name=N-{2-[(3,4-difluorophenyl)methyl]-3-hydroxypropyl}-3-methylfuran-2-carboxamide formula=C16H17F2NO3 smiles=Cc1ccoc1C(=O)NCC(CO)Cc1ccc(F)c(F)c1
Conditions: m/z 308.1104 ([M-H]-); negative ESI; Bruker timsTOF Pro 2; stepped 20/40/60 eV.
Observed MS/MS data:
[(93.0146, 4) C6H2F-, (113.0211, 22) C6H3F2-, (124.0405, 9) C6H6NO2-, (151.0366, 4) C9H5F2-, (167.0312, 4), (169.0472, 49) C9H7F2O-, (181.0471, 10) C10H7F2O-, (226.0686, 5) C11H10F2NO2-, (308.1105, 100) C16H16F2NO3-]
Collision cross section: 171.9
